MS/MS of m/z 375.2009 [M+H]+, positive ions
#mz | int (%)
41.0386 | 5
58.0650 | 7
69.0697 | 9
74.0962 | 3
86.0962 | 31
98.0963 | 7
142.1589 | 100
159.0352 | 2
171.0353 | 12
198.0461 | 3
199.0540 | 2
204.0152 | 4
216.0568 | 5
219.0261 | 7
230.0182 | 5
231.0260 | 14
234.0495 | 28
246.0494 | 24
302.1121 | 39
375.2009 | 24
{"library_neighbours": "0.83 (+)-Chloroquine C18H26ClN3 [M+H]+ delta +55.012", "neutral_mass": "374.1940", "formula": "C20H27FN4S", "precursor_ion": "C20H28FN4S+", "fragments": "302.1121 C16H17FN3S+, 142.1589 C9H20N+, 86.0962 C5H12N+", "neutral_losses": "C4H11N (diethylamine) to 302.1121", "smiles": "CCN(CC)CCCC(C)Nc1c(C#N)c(SC)nc2ccc(F)cc12", "instrument": "Orbitrap ID-X, MSn scans merged into one pseudo-MS2", "collision_energy": "merged NCE 20/30/40/45/60"}
